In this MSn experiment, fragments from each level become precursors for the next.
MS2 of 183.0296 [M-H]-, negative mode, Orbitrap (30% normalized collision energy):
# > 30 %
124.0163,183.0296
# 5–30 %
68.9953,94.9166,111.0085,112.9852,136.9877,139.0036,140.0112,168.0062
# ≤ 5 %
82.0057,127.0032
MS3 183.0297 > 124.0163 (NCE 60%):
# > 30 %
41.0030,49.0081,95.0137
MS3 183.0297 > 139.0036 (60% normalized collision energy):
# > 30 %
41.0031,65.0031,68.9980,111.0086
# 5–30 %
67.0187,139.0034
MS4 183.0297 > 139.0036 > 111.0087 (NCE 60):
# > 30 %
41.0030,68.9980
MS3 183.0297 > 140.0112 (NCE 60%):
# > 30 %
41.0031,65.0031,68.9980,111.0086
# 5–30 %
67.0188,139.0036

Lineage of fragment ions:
C8H7O5- -(C2H3O2)-> C6H4O3-
C8H7O5- -(C2H4O)-> C6H3O4- -(CO)-> C5H3O3-
C8H7O5- -(C2H3O)-> C6H4O4-
Molecular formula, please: C8H8O5. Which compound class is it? Benzene and substituted derivatives / Benzoic acids and derivatives. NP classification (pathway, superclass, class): Shikimates and Phenylpropanoids / Phenolic acids (C6-C1) / Simple phenolic acids. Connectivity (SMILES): COC(=O)c1cc(O)c(O)c(O)c1. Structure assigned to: Methyl gallate. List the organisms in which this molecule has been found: Haematoxylum campechianum, Paeonia emodi and others.
